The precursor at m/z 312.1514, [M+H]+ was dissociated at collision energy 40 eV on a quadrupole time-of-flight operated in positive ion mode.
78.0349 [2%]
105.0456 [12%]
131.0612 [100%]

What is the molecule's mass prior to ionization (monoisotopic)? 311.1434
Which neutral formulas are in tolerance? C15H19F2N3O2 (-1.3 ppm), C18H18FN3O (+2.4 ppm), C10H25N5O2S2 (-2.7 ppm); 28 CHNOPSFCl formulas within 10 ppm
Assigned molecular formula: C18H18FN3O
Molecular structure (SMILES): OC1CC(c2ccc(F)cc2)N(Cc2cn3ccccc3n2)C1
Identity: 5-(4-fluorophenyl)-1-({imidazo[1,2-a]pyridin-2-yl}methyl)pyrrolidin-3-ol
